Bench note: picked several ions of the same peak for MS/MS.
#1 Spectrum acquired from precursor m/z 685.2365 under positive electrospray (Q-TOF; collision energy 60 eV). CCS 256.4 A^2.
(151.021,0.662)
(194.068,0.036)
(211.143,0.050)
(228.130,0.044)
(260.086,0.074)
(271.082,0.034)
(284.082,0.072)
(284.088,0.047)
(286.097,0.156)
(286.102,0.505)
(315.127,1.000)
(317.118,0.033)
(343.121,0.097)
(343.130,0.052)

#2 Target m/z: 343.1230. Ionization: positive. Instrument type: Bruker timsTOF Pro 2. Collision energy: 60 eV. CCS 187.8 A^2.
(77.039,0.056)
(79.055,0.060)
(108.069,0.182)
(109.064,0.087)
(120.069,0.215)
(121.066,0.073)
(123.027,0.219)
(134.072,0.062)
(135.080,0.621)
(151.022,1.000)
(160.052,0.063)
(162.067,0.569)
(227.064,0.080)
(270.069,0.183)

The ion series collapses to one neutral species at 342.1146 from 685.2365 as [2M+H]+; 342.1157 from 343.1230 as [M+H]+.
FORMULA	C17H18N4O2S
FRAGMENTS	from the [2M+H]+ precursor, 315.127 C16H19N4OS+; 286.102 C15H16N3OS+; 260.086 C13H14N3OS+; 151.021 C8H7OS+
SMILES	CSc1ccccc1C(=O)Nc1ccc(N2CCNC(=O)C2)nc1
